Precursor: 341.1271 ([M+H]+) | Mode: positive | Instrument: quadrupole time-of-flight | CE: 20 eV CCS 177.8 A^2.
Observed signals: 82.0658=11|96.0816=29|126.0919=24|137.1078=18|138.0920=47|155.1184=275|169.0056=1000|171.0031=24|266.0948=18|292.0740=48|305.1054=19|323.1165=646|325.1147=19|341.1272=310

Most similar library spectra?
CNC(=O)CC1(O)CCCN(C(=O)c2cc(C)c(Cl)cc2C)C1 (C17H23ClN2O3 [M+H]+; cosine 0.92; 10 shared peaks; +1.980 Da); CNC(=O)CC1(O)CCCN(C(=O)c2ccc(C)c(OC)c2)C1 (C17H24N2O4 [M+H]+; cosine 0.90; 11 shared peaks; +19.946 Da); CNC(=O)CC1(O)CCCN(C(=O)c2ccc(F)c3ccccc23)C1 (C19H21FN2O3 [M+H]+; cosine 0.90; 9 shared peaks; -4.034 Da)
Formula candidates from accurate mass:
C9H18ClF5N6 (-1.0 ppm), C16H21ClN2O4 (+2.5 ppm), C10H21F4N2O4P (+6.8 ppm), C19H17FN2O3 (-7.3 ppm); 71 CHNOPSFCl formulas within 10 ppm
Which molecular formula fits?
C16H21ClN2O4
Q: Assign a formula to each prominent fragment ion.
323.1165 C16H20ClN2O3+, 292.0740 C15H15ClNO3+, 169.0056 C8H6ClO2+, 155.1184 C8H15N2O+, 138.0920 C8H12NO+
Which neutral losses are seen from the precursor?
H2O (water) to 323.1165
Give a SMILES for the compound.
CNC(=O)CC1(O)CCCN(C(=O)c2cc(Cl)ccc2OC)C1
